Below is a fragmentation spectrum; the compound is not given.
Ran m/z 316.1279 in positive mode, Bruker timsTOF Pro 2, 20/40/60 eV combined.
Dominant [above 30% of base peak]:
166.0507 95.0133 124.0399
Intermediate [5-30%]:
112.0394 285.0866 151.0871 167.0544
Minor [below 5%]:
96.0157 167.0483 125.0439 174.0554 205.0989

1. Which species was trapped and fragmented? [M+H]+
2. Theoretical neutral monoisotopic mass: 315.1219
3. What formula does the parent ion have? C16H18N3O4+
4. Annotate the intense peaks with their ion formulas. 166.0507 C8H8NO3+, 124.0399 C6H6NO2+, 95.0133 C5H3O2+
5. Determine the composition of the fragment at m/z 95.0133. C5H3O2+
6. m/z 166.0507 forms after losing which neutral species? C8H10N2O
7. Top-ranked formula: C16H17N3O4
8. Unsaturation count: 10
9. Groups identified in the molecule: amide; benzene ring; furan
10. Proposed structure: CNC(=O)c1cccc(NC(=O)CCNC(=O)c2ccco2)c1
